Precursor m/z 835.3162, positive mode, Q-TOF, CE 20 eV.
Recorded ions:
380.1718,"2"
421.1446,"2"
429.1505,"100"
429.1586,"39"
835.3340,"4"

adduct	[2M+Na]+
formula	C22H22N4O4
